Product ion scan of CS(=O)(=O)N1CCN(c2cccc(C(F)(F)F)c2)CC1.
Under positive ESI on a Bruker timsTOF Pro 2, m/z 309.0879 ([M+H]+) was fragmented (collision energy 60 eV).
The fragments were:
Tall (over 30%)	188.069 [C9H9F3N+]
Medium (5 to 30%)	118.065 [C8H8N+] 119.073 [C8H9N+] 145.026 [C7H4F3+] 172.037 [C8H5F3N+] 173.044
Short (up to 5%)	127.035 [C7H5F2+] 141.051 148.056 [C9H7FN+] 168.062 [C9H8F2N+] 186.053 [C9H7F3N+]
CCS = 163.1
